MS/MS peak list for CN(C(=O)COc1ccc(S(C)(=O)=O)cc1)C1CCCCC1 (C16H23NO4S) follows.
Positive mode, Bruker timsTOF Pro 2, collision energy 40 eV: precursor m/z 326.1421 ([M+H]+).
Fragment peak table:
72.0454, 40; 73.0529, 21; 78.0464, 44; 83.0863, 64; 106.0418, 203; 107.0497, 164; 109.0290, 23; 155.0164, 130; 165.0795, 49; 173.0275, 28;
183.0227, 149; 185.0272, 1000; 244.0644, 105
